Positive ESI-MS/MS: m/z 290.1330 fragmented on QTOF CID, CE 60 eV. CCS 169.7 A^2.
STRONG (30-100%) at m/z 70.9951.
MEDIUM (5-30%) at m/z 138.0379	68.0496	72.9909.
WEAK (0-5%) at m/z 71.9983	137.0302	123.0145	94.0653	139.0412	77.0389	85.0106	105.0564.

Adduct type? [M+H]+. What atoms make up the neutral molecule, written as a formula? C15H19N3OS. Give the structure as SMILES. c1(=O)ccc(C(C)(C)C)nn1Cc1csc(C2CC2)n1.
